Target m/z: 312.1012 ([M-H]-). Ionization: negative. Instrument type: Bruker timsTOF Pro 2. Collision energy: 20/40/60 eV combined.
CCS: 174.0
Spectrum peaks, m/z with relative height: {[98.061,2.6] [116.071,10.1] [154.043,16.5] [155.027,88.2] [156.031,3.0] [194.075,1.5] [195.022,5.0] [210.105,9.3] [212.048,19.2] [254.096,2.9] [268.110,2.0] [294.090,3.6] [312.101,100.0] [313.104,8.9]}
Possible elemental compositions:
C15H20ClNO4 (+1.2 ppm), C16H15F4NO (-1.6 ppm), C12H21ClFNO5 (-2.4 ppm), C10H21Cl2N5O2 (+4.0 ppm), C11H18F3N3O2S (+4.1 ppm); 46 CHNOPSFCl formulas within 10 ppm
Formula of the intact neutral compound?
C15H20ClNO4
Composition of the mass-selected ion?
C15H19ClNO4-
For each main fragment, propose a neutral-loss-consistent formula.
294.090 C15H17ClNO3-, 212.048 C10H11ClNO2-, 210.105 C12H17ClN-, 195.022 C10H8ClO2-, 155.027 C8H8ClO-, 154.043 C8H9ClN-, 116.071 C5H10NO2-
Structural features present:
carboxylic acid, amide, benzene ring, aryl chloride
Identify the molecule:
4-[2-(4-chloro-3,5-dimethylphenoxy)acetamido]pentanoic acid
Proposed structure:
Cc1cc(OCC(=O)NC(C)CCC(=O)O)cc(C)c1Cl
